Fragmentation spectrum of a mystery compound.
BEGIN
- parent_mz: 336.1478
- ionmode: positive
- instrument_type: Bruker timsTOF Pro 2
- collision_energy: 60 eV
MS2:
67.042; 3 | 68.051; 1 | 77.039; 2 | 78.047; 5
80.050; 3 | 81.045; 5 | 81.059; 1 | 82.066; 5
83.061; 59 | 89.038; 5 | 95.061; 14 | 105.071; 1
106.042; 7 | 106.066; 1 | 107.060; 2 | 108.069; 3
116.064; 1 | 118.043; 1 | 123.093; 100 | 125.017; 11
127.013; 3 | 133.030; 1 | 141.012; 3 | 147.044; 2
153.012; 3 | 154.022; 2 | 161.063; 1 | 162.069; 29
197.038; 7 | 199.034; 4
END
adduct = [M+H]+
neutral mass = 335.1401
precursor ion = C17H23ClN3O2+
formula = C17H22ClN3O2
smiles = CCC(NCCc1cc(Cl)c2c(c1)OCCO2)c1nccn1C
name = [2-(8-chloro-2,3-dihydro-1,4-benzodioxin-6-yl)ethyl][1-(1-methyl-1H-imidazol-2-yl)propyl]amine
